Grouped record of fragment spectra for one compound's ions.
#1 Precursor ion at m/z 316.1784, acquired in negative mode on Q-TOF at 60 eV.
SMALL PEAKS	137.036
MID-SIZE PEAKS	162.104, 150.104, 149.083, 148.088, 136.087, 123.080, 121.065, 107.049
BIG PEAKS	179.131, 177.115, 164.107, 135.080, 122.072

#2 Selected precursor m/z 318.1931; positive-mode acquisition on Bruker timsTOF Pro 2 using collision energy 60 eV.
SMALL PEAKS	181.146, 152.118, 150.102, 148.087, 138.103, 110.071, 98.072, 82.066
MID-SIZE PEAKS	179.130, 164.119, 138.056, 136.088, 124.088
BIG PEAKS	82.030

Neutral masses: 317.1857 from 316.1784 as [M-H]-, 317.1858 from 318.1931 as [M+H]+.
{"formula": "C16H23N5O2", "fragments": "from the [M+H]+ precursor, 179.130 C9H15N4+; 164.119 C9H14N3+; 138.056 C7H8NO2+; 124.088 C6H10N3+; 82.030 C4H4NO+", "smiles": "CCc1nc(C2CCN(C(=O)c3c(C)noc3CC)CC2)n[nH]1"}
